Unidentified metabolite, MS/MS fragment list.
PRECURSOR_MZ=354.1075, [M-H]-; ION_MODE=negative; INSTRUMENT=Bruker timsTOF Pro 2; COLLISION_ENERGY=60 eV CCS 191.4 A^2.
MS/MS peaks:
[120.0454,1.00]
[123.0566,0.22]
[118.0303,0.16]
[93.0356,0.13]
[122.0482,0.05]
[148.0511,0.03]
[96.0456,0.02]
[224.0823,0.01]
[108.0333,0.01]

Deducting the [M-H]- adduct from the precursor gives 354.1075 + 1.0073 = 355.1148 Da.
Mass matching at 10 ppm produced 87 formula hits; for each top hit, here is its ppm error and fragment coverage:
C16H16F3N3O3 +1.1 ppm, 100%
C11H14FN9O4 -1.4 ppm, 100%
C14H13N9O3 +1.8 ppm, 100%
Tied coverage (C16H16F3N3O3 / C14H13N9O3). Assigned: C16H16F3N3O3 | +1.1 ppm | RDBE 9
Peak-by-peak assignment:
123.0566 C6H7N2O-, loss of C10H8F3NO2
122.0482 C6H6N2O-, loss of C10H9F3NO2
120.0454 C7H6NO-, loss of C9H9F3N2O2
118.0303 C7H4NO-, loss of C9H11F3N2O2
These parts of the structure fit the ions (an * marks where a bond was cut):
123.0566 *c1nc(C)c(C)[nH]c1=O
122.0482 *c1nc(C)c(C)[nH]c1=O
120.0454 *NCc1ccc(O*)cc1
118.0303 *NCc1ccc(O*)cc1
So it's Cc1nc(C(=O)NCc2ccc(OCC(F)(F)F)cc2)c(=O)[nH]c1C, which fits C16H16F3N3O3.
